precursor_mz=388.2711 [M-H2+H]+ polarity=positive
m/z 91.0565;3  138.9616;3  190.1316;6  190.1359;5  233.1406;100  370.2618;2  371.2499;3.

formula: C21H35N5O2
smiles: CCCOC1CCCN(C(=O)NC2CCN(c3cc(C)nc(C)n3)CC2)CC1
instrument: Bruker timsTOF Pro 2
collision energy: 40 eV
ccs: 203.4
